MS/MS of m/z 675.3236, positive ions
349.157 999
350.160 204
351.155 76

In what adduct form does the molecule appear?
[2M+Na]+
Exact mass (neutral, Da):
326.1664
Determine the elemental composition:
C16H26N2O3S
Instrument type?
Bruker timsTOF Pro 2
Collision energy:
40 eV
Collision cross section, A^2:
261.0
